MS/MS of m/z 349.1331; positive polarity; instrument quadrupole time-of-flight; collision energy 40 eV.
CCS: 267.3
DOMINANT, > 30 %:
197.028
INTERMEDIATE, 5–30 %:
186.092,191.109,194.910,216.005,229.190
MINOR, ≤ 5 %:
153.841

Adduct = [M+H]+
Neutral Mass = 348.1256
Formula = C16H20N4O3S
Fragments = 197.028 C9H9O3S+
Groups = sulfonamide; benzene ring; piperidine
Smiles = O=S(=O)(c1ccc2c(c1)CCCO2)N1CCCC(n2ccnn2)C1
